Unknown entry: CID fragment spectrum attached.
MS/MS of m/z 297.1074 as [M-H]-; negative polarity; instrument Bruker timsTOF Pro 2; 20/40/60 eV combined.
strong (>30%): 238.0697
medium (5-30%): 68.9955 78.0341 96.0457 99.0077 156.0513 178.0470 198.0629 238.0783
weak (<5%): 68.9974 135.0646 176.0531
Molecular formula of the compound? C11H17F3N2O4. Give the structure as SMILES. NC(=O)CC1(O)CCCN(C(=O)COCC(F)(F)F)C1. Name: 2-{3-hydroxy-1-[2-(2,2,2-trifluoroethoxy)acetyl]piperidin-3-yl}acetamide.
